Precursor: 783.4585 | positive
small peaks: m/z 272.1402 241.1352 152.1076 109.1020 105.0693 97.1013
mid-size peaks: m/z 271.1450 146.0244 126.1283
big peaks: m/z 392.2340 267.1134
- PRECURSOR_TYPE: [2M+H]+
- Monoisotopic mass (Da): 391.2260
- MolecularFormula: C24H29N3O2
- Give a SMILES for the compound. c1(NC(=O)N2CCCC3(CC2)CC3)ccc(C(=O)NCCc2ccccc2)cc1
- Instrument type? Bruker timsTOF Pro 2
- Collision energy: 60 eV
- Collision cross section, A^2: 286.5
